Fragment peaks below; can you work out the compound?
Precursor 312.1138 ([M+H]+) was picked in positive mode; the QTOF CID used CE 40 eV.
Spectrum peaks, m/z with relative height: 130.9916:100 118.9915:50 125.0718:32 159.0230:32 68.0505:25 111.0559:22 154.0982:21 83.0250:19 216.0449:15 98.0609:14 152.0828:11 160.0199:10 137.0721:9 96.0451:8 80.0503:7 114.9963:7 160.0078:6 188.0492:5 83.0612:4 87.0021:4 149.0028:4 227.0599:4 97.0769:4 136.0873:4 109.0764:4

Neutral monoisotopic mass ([M+H]+): 312.1138 - 1.0073 = 311.1065 Da
42 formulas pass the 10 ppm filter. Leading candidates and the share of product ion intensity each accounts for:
C9H18FN5O4S +0.5 ppm, 97%
C10H22N3O4PS -1.1 ppm, 100%
C11H22ClN3O3S -1.7 ppm, 99%
C8H16F2N7O2P -1.9 ppm, 99%
C12H17N5O3S +4.2 ppm, 100%
Parsimony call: C12H17N5O3S (+4.2 ppm, RDBE 7) beats C10H22N3O4PS, which covers the fragments equally but needs more heteroatom kinds.
Interpreting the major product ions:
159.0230 C5H7N2O2S+, loss of C7H11N3O
154.0982 C7H12N3O+, loss of C5H6N2O2S
130.9916 C3H3N2O2S+, loss of C9H15N3O
125.0718 C6H9N2O+, loss of C6H9N3O2S
111.0559 C5H7N2O+, loss of C7H11N3O2S
83.0250 C3H3N2O+, loss of C9H15N3O2S
68.0505 C4H6N+, loss of C8H12N4O3S
Annotation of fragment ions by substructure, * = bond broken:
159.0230 *S(=O)(=O)c1ccnn1CC
154.0982 *N1CCC(c2nc(C)no2)C1
130.9916 *n1nccc1S(*)(=O)=O
83.0250 *c1nc(C)no1
The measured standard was 5-{1-[(1-ethyl-1H-pyrazol-5-yl)sulfonyl]pyrrolidin-3-yl}-3-methyl-1,2,4-oxadiazole (C12H17N5O3S), SMILES c1cnn(CC)c1S(=O)(=O)N1CCC(c2nc(C)no2)C1.
